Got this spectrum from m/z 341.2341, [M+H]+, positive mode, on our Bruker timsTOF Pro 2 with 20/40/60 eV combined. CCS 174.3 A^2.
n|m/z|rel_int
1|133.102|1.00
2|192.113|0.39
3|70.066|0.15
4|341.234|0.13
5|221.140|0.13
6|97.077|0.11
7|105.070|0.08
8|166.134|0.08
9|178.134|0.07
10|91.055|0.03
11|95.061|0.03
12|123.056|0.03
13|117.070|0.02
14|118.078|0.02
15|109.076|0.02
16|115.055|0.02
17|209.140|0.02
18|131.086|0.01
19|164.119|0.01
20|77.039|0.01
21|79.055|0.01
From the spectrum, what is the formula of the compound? C20H28N4O. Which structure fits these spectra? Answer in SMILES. C1(Cc2ccnn2C)CCCN1C(=O)NCc1c(C)cc(C)cc1C.
